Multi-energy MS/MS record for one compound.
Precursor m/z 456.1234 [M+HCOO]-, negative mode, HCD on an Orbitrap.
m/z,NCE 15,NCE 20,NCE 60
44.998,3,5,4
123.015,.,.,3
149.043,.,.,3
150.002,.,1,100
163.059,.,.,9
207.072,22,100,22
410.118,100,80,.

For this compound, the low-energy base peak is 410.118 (C21H20N3O4S-) and the high-energy base peak is 150.002 (C7H4NOS-).
fragments	410.118 C21H20N3O4S-; 207.072 C11H13NOS-; 150.002 C7H4NOS-
formula	C21H21N3O4S
smiles	CCCCC(=O)Nc1ccc(SCc2nnc(-c3ccc4c(c3)OCO4)o2)cc1
name	N-[4-({[5-(2H-1,3-BENZODIOXOL-5-YL)-1,3,4-OXADIAZOL-2-YL]METHYL}SULFANYL)PHENYL]PENTANAMIDE
